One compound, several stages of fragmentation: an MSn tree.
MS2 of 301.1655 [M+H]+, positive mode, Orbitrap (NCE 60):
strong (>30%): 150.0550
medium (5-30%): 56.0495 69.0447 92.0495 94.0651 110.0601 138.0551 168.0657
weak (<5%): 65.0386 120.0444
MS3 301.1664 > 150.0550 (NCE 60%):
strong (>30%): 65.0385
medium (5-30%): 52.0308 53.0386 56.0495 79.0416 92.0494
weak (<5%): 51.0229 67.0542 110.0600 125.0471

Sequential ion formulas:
C16H21N4O2+ -(C8H13N3)-> C8H8NO2+
Formula	C16H20N4O2
Smiles	COc1nc(C)ccc1C(=O)N1CCC(n2ccnc2)CC1
